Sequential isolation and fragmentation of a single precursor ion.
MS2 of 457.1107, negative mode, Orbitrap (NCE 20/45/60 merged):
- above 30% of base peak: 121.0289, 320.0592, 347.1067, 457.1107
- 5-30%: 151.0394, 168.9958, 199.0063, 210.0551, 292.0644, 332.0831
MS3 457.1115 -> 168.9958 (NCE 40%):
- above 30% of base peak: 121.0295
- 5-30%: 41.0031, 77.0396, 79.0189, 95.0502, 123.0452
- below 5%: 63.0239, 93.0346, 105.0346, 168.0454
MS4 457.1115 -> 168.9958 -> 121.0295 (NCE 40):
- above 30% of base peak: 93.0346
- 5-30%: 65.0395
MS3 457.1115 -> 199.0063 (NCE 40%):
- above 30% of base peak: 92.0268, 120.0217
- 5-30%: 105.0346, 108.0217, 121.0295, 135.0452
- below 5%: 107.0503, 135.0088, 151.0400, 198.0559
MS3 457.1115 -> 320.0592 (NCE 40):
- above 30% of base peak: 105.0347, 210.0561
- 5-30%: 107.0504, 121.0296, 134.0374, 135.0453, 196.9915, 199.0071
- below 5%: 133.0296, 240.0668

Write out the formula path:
C19H25N2O7S2- -(C12H20N2O4S)-> C7H5O3S- -(OS)-> C7H5O2-
C19H25N2O7S2- -(C11H18N2O3S)-> C8H7O4S-
C19H25N2O7S2- -(C4H11NO2S)-> C15H14NO5S-
Adduct	[M-H]-
Formula	C19H26N2O7S2
Smiles	CCN(CC)S(=O)(=O)c1ccc(OC)c(NS(=O)(=O)c2cc(OC)ccc2OC)c1
